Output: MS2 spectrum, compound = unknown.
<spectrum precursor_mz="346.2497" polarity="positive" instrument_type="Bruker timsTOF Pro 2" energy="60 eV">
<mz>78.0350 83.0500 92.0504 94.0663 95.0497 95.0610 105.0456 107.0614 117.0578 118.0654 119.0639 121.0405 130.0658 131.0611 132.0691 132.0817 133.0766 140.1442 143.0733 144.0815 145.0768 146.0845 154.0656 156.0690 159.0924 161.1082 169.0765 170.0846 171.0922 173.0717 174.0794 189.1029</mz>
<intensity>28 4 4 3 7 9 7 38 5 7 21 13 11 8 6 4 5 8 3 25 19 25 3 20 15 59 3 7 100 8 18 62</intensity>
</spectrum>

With [M+H]+ as the ion type, we get M = 346.2497 - 1.0073 = 345.2424.
Q: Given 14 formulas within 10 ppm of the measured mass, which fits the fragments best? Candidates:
C20H31N3O2 +2.3 ppm, 90%
C10H29F2N9O2 +3.5 ppm, 35%
C13H28FN9O +6.8 ppm, 33%
C15H29F2N7 -8.2 ppm, 23%
C20H31N3O2 is favoured by the fragmentation data (+2.3 ppm; RDBE 7).
Subformula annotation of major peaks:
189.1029 C11H13N2O+, loss of C9H19NO
171.0922 C11H11N2+, loss of C9H21NO2
161.1082 C10H13N2+, loss of C10H19NO2
107.0614 C6H7N2+, loss of C14H25NO2
78.0350 C5H4N+, loss of C15H28N2O2
Assigned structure CC1CN(c2ccccn2)CC1C(=O)N1CCC(C(C)(C)C)C(O)C1; molecular formula C20H31N3O2.
